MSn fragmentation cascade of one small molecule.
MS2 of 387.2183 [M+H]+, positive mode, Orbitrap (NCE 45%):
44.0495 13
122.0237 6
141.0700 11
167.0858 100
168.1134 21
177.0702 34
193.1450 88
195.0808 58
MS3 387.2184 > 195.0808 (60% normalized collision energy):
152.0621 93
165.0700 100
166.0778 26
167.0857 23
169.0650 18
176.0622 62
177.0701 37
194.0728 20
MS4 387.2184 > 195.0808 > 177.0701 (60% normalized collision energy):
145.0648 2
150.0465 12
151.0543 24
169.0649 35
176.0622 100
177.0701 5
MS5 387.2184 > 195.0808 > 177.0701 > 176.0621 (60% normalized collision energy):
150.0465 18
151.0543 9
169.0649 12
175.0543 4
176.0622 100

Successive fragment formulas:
C24H27N4O+ -(C10H16N4)-> C14H11O+ -(H2O)-> C14H9+ -(H)-> C14H8+
{"formula": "C24H26N4O", "smiles": "O=C(C1CC1c1ccc2ccccc2c1)N1CCn2c(nnc2C2CCCC2)C1"}
